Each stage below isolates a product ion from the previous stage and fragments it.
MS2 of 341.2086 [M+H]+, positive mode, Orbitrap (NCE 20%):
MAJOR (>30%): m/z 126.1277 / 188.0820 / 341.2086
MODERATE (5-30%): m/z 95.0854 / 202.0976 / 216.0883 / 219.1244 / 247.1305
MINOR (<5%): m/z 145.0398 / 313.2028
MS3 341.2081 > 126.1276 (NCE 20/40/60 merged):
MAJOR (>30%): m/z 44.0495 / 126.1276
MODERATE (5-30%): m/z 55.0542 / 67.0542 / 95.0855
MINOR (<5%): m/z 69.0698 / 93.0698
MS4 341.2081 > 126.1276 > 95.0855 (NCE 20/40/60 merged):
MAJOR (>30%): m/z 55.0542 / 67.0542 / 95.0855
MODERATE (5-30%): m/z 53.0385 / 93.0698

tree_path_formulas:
C18H25N6O+ -(C10H9N5O)-> C8H16N+ -(CH5N)-> C7H11+
formula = C18H24N6O
name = 4-methyl-1-[5-(1H-1,2,3-triazol-1-yl)pyridine-3-carbonyl]-1,4-diazaspiro[5.5]undecane
smiles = CN1CCN(C(=O)c2cncc(-n3ccnn3)c2)C2(CCCCC2)C1
